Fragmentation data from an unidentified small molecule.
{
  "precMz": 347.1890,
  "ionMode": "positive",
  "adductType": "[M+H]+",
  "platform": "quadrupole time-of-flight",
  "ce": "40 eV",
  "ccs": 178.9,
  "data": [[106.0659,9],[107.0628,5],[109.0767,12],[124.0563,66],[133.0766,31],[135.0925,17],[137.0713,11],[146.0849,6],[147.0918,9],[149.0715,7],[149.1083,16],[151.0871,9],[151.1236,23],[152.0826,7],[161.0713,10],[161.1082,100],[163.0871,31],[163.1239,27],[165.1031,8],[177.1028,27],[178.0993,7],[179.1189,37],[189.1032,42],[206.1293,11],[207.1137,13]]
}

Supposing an [M+H]+ ion, M works out to 347.1890 - 1.0073 = 346.1817 Da.
42 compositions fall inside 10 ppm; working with C18H23FN4O2 (+3.5 ppm; RDBE 9).
Major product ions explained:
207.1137 C11H15N2O2+, loss of C7H9FN2
206.1293 C11H16N3O+, loss of C7H8FNO
163.0871 C9H11N2O+, loss of C9H13FN2O
161.0713 C9H9N2O+, loss of C9H15FN2O
151.0871 C8H11N2O+, loss of C10H13FN2O
147.0918 C9H11N2+, loss of C9H13FN2O2
137.0713 C7H9N2O+, loss of C11H15FN2O
124.0563 C7H7FN+, loss of C11H17N3O2
Confirmed: CCn1cc(C(=O)NC(C)c2cncc(F)c2)c(C2CCOCC2)n1 (C18H23FN4O2).
